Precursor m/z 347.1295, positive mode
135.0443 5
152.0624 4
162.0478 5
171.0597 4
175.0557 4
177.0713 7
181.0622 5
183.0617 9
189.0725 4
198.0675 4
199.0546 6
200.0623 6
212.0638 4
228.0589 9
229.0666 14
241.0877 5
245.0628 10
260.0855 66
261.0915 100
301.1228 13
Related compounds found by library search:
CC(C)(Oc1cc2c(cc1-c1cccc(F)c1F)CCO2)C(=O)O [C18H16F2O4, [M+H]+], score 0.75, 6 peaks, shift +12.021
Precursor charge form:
[M+H]+
Which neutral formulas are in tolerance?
C19H19FO5 (+1.7 ppm), C10H19ClN10S (+5.4 ppm), C13H28Cl2N2O2S (-7.6 ppm), C15H15FN6O3 (+9.4 ppm); 87 CHNOPSFCl formulas within 10 ppm
Which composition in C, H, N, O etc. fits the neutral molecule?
C19H19FO5
Annotate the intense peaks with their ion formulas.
301.1228 C18H18FO3+, 261.0915 C18H13O2+, 260.0855 C15H13FO3+, 245.0628 C14H10FO3+, 229.0666 C14H10FO2+
Deduced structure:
COc1cc(-c2cc3c(cc2OC(C)(C)C(=O)O)OCC3)ccc1F
Instrument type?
Bruker timsTOF Pro 2
CE:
20/40/60 eV combined
Collision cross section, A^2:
183.5
